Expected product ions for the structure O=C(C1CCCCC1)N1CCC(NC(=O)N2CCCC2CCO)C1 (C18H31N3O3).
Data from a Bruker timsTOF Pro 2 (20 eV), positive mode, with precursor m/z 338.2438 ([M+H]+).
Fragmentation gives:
338.2444 1.00 C18H32N3O3+
228.1711 0.04 C11H22N3O2+
226.1810 0.05
223.1449 0.31 C12H19N2O2+
197.1653 0.16 C11H21N2O+
142.0866 0.04 C7H12NO2+
116.1073 0.45 C6H14NO+
114.0552 0.03 C5H8NO2+
87.0921 0.02 C4H11N2+
CCS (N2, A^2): 182.3
